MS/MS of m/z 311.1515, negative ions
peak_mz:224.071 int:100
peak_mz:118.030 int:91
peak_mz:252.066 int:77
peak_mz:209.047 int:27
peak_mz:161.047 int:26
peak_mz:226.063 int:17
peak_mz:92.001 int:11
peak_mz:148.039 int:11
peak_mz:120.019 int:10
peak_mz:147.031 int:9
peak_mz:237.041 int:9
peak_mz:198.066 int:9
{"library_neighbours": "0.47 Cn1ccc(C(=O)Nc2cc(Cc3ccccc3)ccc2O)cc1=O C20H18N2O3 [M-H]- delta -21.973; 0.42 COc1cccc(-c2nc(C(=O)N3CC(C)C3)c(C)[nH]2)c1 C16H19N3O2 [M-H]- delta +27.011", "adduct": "[M-H]-", "formula": "C17H20N4O2", "precursor_ion": "C17H19N4O2-", "name": "N-[1-(4-methoxyphenyl)-2-methylpropyl]-3-methyl-[1,2]oxazolo[5,4-d]pyrimidin-4-amine", "smiles": "COc1ccc(C(Nc2ncnc3onc(C)c23)C(C)C)cc1", "instrument": "Bruker timsTOF Pro 2", "collision_energy": "60 eV", "ccs": "179.2"}
